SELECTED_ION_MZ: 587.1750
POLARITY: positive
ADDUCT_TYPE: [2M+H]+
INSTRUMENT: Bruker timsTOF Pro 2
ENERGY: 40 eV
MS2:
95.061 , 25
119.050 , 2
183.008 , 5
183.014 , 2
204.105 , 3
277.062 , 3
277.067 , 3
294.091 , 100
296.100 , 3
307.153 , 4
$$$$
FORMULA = C13H15N3O3S
FRAGMENTS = 294.091 C13H16N3O3S+; 95.061 C5H7N2+
SMILES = c1ccc(S(=O)(=O)NCCc2cn[nH]c2)c2c1CCO2
